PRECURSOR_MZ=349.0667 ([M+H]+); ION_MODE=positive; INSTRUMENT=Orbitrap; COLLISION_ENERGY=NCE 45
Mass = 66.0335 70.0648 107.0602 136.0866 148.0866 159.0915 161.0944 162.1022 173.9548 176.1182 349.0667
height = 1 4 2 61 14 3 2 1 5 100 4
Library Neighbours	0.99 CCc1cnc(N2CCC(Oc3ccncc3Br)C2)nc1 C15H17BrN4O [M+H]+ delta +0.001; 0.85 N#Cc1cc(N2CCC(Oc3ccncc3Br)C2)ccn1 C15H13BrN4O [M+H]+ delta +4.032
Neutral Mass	348.0586
Formula	C15H17BrN4O
Rdbe	9
Smiles	Cc1ncnc(N2CCC(Oc3ccncc3Br)C2)c1C
Name	4-{3-[(3-bromopyridin-4-yl)oxy]pyrrolidin-1-yl}-5,6-dimethylpyrimidine
